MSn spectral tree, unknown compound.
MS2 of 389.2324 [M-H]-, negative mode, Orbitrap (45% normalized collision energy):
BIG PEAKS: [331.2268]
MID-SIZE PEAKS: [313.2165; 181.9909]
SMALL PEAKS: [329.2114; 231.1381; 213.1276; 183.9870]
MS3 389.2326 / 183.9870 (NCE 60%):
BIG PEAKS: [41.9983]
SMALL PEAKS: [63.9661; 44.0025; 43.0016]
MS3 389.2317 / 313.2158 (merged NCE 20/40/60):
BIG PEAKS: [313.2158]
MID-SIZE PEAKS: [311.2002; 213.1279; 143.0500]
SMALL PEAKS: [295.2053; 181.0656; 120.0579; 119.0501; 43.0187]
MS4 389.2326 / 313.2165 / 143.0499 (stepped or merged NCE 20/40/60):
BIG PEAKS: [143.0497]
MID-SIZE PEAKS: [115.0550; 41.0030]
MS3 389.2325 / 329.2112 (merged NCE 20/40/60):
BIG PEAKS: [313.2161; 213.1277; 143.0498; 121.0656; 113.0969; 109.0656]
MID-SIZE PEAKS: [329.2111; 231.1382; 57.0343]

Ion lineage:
C23H33O5-, minus C2H4O3 gives C21H29O2-, minus C11H22O gives C10H7O-
C23H33O5-, minus C2H4O2 gives C21H29O3-
MolecularFormula:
C23H34O5
Superclass/class:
Phenoxyacetic acid derivatives
Can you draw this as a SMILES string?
CCCCCC(O)CCC1C(O)CC2Cc3c(cccc3OCC(=O)O)CC21
Putative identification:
Treprostinil
